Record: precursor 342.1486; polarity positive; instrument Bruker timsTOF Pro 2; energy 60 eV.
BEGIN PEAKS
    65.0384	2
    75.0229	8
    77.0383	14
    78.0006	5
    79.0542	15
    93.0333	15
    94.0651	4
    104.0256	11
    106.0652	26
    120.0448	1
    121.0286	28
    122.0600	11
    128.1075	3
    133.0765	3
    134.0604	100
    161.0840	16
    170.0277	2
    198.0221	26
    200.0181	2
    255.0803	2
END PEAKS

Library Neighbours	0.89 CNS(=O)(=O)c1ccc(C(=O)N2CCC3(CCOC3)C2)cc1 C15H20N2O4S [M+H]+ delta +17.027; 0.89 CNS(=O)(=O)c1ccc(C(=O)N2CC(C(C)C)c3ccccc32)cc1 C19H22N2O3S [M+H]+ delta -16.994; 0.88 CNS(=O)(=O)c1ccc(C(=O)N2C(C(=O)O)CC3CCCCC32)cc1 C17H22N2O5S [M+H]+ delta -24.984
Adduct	[M+H]+
Formula	C15H23N3O4S
Fragments	198.0221 C8H8NO3S+; 161.0840 C10H11NO+; 122.0600 C7H8NO+; 93.0333 C6H5O+; 79.0542 C6H7+; 78.0006 CH4NOS+; 77.0383 C6H5+; 75.0229 C6H3+
Diagnostic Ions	77.0383 = phenyl
Smiles	CNS(=O)(=O)c1ccc(C(=O)NC(C)CN2CCOCC2)cc1
